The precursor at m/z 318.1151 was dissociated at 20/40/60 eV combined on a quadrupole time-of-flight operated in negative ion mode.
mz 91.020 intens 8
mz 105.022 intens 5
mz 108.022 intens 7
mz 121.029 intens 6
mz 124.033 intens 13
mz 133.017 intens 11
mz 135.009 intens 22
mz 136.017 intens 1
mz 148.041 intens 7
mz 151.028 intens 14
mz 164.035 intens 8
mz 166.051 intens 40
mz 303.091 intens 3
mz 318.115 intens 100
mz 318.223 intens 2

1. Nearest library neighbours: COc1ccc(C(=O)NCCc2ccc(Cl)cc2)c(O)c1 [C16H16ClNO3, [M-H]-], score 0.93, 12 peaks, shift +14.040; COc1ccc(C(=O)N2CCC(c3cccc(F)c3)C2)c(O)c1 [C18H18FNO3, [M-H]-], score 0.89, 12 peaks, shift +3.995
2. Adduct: [M-H]-
3. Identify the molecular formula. C17H18FNO4
4. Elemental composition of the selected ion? C17H17FNO4-
5. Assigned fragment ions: 166.051 C8H8NO3-, 151.028 C7H5NO3-, 135.009 C7H3O3-, 133.017 C7H3NO2-, 124.033 C7H5FO-
6. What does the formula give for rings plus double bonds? 9
7. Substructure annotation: amide, phenol, methoxy, benzene ring, aryl fluoride
8. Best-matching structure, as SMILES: c1(O)cc(OC)ccc1C(=O)NCCc1ccc(OC)c(F)c1
